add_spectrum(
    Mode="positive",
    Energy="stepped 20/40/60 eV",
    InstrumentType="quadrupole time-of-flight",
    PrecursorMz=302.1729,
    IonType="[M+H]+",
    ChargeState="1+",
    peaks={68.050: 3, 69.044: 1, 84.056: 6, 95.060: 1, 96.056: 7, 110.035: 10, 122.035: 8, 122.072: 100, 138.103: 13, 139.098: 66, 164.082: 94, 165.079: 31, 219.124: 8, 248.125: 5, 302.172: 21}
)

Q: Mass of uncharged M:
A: 301.1651
Q: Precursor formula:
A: C14H20N7O+
Q: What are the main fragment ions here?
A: 164.082 C8H10N3O+; 139.098 C6H11N4+; 122.072 C6H8N3+
Q: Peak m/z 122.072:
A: C6H8N3+
Q: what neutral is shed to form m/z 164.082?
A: C6H10N4
Q: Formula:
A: C14H19N7O
Q: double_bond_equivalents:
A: 9
Q: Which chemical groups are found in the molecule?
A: urea; pyrazole
Q: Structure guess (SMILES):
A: O=C(Nc1ccnn1C1CCC1)NC1CCCn2ncnc21
